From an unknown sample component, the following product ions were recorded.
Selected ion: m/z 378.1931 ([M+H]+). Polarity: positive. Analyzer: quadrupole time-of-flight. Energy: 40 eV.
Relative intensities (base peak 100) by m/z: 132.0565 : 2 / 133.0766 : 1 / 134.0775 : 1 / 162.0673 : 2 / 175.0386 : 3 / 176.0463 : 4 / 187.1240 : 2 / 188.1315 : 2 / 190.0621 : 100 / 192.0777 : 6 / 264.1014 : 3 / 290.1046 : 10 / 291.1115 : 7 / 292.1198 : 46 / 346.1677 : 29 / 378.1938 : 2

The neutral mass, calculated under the [M+H]+ assumption, is 378.1931 - 1.0073 = 377.1858 Da.
At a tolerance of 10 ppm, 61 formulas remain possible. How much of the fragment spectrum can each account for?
C21H23N5O2 +1.7 ppm, 99%
C19H28N3O3P -2.7 ppm, 95%
C20H28ClN3O2 -3.1 ppm, 95%
C20H27NO6 +5.3 ppm, 96%
C18H29F2NO3S +5.8 ppm, 96%
Tie-break: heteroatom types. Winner C21H23N5O2 (+1.7 ppm, RDBE 13); runner-up C18H29F2NO3S needs more element kinds.
With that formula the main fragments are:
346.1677 C20H20N5O+, loss of methanol (CH4O)
292.1198 C16H14N5O+, loss of C5H10O
290.1046 C16H12N5O+, loss of C5H12O
192.0777 C9H10N3O2+, loss of C12H14N2
190.0621 C9H8N3O2+, loss of C12H16N2
Pieces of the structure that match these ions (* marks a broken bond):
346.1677 *c1c(C(=O)N2CCN(CC3CC3)c3ccccc32)cnc2c1cnn2C
292.1198 *c1c(C(=O)N2CCN(*)c3ccccc32)cnc2c1cnn2C
290.1046 *c1c(C(=O)N2CCN(*)c3ccccc32)cnc2c1cnn2C
192.0777 *C(=O)c1cnc2c(cnn2C)c1OC
Compound: COc1c(C(=O)N2CCN(CC3CC3)c3ccccc32)cnc2c1cnn2C; Formula: C21H23N5O2
